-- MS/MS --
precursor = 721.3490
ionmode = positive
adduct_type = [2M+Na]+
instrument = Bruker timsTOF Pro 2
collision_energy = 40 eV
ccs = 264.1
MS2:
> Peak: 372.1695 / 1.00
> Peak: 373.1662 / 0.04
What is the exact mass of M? 349.1790
Give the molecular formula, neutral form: C21H23N3O2
